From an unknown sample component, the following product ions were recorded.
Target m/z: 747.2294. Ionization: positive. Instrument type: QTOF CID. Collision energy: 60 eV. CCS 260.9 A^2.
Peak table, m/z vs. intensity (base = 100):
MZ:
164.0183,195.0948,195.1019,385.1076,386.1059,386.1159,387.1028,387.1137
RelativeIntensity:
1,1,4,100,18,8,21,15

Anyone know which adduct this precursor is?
[2M+Na]+
Monoisotopic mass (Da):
362.1197
Formula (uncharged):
C19H20ClFN2O2
Degrees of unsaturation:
10
Suggested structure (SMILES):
CC(C)C(NC(=O)c1ccccc1F)C(=O)NCc1cccc(Cl)c1
Which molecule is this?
(2S)-N-[(3-chlorophenyl)methyl]-2-[(2-fluorophenyl)formamido]-3-methylbutanamide
